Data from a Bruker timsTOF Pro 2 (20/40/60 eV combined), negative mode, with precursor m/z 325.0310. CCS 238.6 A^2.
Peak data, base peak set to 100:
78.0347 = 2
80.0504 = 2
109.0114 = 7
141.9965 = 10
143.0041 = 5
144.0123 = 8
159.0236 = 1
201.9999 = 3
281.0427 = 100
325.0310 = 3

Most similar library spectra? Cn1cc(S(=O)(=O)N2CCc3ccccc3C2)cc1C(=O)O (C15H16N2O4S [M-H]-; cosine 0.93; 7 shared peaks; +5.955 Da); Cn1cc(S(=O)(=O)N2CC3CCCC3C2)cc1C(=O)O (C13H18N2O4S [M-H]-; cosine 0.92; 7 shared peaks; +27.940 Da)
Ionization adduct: [M-H]-
Formula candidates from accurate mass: C13H14N2O4S2 (-3.7 ppm), C14H12F2N2OS2 (+7.3 ppm), C9H13F2N4O3PS (-9.6 ppm); 106 CHNOPSFCl formulas within 10 ppm
From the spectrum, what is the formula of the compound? C13H14N2O4S2
Determine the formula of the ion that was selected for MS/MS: C13H13N2O4S2-
Fragmentation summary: 281.0427 C12H13N2O2S2-, 144.0123 C5H6NO2S-, 143.0041 C5H5NO2S-, 141.9965 C5H4NO2S-, 109.0114 C6H5S-
Assigned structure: Cn1cc(S(=O)(=O)N2CCc3sccc3C2)cc1C(=O)O
